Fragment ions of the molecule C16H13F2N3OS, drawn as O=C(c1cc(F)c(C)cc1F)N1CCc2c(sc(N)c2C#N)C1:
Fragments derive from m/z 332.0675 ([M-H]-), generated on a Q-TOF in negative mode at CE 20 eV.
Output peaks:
m/z 149.018/100%(C7H5N2S-) 161.018/37%(C8H5N2S-) 170.041/2% 258.039/11% 285.051/37%(C15H10FN2OS-) 305.057/10%(C15H11F2N2OS-) 332.065/5%
